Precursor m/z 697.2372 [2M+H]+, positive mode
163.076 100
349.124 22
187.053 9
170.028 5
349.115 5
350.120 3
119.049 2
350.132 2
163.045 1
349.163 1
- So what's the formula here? C17H20N2O4S
- What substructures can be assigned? amide; benzene ring; thiazole
- What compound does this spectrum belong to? N-[1-(2,3-dihydro-1,4-benzodioxin-6-yl)ethyl]-3-(4-methyl-2-oxo-2,3-dihydro-1,3-thiazol-3-yl)propanamide
- Predicted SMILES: c1(C(C)NC(=O)CCn2c(C)csc2=O)ccc2c(c1)OCCO2
- MS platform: Bruker timsTOF Pro 2
- Collision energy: 20/40/60 eV combined
